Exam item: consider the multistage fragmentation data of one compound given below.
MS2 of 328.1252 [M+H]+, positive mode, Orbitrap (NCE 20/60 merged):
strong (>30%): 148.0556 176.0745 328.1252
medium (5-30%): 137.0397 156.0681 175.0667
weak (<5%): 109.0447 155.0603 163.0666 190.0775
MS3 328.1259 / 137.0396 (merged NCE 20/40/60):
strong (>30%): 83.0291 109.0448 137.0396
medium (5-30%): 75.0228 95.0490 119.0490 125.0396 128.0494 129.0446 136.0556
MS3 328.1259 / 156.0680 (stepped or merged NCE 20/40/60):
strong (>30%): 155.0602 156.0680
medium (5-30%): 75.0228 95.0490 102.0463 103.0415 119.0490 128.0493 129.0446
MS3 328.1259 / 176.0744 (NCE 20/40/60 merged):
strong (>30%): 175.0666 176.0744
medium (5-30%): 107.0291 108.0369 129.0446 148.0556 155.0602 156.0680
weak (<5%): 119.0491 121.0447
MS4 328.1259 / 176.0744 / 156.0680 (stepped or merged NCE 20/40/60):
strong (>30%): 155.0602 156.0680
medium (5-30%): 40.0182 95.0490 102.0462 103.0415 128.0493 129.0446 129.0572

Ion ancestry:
C18H16F2N3O+, minus C10H10FN3 gives C8H6FO+
C18H16F2N3O+, minus C8H8F2NO gives C10H8N2+
C18H16F2N3O+, minus C8H7FNO gives C10H9FN2+, minus FH gives C10H8N2+
{"formula": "C18H15F2N3O", "smiles": "Cc1ccc(F)cc1C(=O)NCc1ccc(-n2ccnc2)c(F)c1"}
